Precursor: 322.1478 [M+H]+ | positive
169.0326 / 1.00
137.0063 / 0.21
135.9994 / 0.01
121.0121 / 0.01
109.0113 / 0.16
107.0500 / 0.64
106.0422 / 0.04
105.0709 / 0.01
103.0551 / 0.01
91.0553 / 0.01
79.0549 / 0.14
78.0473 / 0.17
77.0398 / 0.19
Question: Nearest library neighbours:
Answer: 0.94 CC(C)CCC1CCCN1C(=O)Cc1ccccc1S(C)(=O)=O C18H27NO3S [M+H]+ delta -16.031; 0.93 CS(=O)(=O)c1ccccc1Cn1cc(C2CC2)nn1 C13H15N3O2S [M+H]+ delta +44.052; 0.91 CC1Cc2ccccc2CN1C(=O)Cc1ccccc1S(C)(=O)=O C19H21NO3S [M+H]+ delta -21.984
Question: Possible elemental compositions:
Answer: C17H23NO3S (+2.1 ppm), C13H22F2N3O2P (-3.9 ppm), C14H25Cl2N3O (+9.5 ppm); 33 CHNOPSFCl formulas within 10 ppm
Question: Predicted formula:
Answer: C17H23NO3S
Question: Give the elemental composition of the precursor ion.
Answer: C17H24NO3S+
Question: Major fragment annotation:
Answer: 169.0326 C8H9O2S+; 137.0063 C7H5OS+; 107.0500 C7H7O+; 78.0473 C6H6+; 77.0398 C6H5+
Question: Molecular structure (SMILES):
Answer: c1cccc(S(C)(=O)=O)c1CC(=O)N(CC1CC1)C1CCC1
Question: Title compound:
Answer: N-cyclobutyl-N-(cyclopropylmethyl)-2-(2-methanesulfonylphenyl)acetamide
Question: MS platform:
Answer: Bruker timsTOF Pro 2
Question: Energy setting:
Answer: 60 eV
Question: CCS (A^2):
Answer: 173.2
